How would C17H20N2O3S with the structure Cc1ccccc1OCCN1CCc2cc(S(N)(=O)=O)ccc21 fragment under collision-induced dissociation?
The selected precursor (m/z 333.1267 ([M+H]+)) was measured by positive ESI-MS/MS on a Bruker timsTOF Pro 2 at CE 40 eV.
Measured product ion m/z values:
               Peak m/z    relative abundance %
               225.0701                      67
               209.0387                       2
               198.0465                       5
               145.0895                     100
               144.0817                      42
               132.0815                      14
               130.0658                      27
               117.0581                       5
